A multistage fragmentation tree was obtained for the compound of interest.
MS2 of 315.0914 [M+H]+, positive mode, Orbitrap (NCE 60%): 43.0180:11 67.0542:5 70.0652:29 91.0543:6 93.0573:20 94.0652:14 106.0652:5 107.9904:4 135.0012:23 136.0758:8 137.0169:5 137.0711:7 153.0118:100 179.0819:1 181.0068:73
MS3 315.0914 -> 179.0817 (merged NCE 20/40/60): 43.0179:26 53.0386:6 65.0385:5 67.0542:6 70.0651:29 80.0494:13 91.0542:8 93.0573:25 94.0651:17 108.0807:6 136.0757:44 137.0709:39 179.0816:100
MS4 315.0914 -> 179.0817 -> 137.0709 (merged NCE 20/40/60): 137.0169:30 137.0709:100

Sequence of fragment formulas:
C15H15N4O2S+ -(C6H4N2S)-> C9H11N2O2+ -(C2H2O)-> C7H9N2O+
{"formula": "C15H14N4O2S", "smiles": "Cc1cc(C2CCCN2C(=O)c2nc3cccnc3s2)no1"}
